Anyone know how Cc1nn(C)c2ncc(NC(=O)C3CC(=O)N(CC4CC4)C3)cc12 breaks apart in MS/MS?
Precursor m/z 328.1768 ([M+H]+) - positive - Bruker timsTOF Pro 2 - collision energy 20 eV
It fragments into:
328.178;100.0 "C17H22N5O2+" / 274.130;86.9 "C13H16N5O2+" / 245.104;55.0 "C12H13N4O2+" / 257.104;24.3 "C13H13N4O2+" / 286.130;19.7 "C14H16N5O2+" / 217.109;13.6 "C11H13N4O+" / 163.099;13.4 "C8H11N4+" / 84.082;6.8 "C5H10N+" / 299.150;3.6 "C16H19N4O2+"
CCS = 183.9
